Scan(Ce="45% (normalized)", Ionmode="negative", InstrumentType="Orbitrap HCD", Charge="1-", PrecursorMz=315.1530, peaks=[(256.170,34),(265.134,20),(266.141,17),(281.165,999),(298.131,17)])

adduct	[M-H]-
neutral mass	316.1609
candidate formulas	C17H26ClFO2 (-0.8 ppm), C15H22F2N2O3 (+1.4 ppm), C18H24N2OS (-2.1 ppm), C11H21FN8S (+2.8 ppm), C19H25O2P (+3.4 ppm); 19 CHNOPSFCl formulas within 5 ppm
formula	C18H24N2OS
precursor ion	C18H23N2OS-
smiles	CC(C)(C)c1cc(C=C(C#N)C(N)=S)cc(C(C)(C)C)c1O
name	Tyrphostin AG 879
